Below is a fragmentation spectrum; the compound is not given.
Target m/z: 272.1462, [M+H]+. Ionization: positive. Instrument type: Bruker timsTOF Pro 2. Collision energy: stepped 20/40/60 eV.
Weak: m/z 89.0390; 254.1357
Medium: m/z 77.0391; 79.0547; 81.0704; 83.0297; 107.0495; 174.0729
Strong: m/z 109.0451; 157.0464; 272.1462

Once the [M+H]+ adduct is accounted for, M = 272.1462 - 1.0073 = 271.1389 Da.
Elemental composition C14H19F2NO2 (+2.0 ppm, RDBE 5), picked from 13 formulas within 10 ppm.
Formulas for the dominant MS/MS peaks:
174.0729 C8H10F2NO+, loss of C6H10O
157.0464 C8H7F2O+, loss of C6H13NO
109.0451 C7H6F+, loss of C7H14FNO2
107.0495 C7H7O+, loss of C7H13F2NO
81.0704 C6H9+, loss of C8H11F2NO2
79.0547 C6H7+, loss of C8H13F2NO2
77.0391 C6H5+, loss of C8H15F2NO2; phenyl
Substructures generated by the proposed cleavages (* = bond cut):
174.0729 *NCc1cccc(OC(F)F)c1
157.0464 *Cc1cccc(OC(F)F)c1
107.0495 *Cc1cccc(O*)c1
81.0704 *CC1CCC(*)C1
Result: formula C14H19F2NO2, SMILES OCC1CCC(NCc2cccc(OC(F)F)c2)C1
